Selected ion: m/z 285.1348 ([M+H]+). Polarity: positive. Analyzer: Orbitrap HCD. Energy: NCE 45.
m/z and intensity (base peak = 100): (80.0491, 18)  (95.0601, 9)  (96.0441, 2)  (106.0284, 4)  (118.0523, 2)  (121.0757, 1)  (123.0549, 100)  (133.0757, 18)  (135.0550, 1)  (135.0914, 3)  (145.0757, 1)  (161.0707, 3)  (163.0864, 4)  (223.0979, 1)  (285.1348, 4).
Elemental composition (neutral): C15H16N4O2
Connectivity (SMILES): O=C(NC1(c2ncccn2)CCOCC1)c1ccncc1
